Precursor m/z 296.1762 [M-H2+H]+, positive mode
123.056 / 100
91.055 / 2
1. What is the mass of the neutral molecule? 297.1841
2. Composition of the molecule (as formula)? C18H23N3O
3. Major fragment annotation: 123.056 C6H7N2O+
4. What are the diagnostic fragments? 91.055 = benzyl/tropylium
5. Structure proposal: C1CCN(C(=O)c2cc(C)n(C)n2)C1(C)Cc1ccccc1
6. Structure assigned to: 3-(2-benzyl-2-methylpyrrolidine-1-carbonyl)-1,5-dimethyl-1H-pyrazole
7. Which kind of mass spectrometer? Bruker timsTOF Pro 2
8. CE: 40 eV
9. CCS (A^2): 168.8
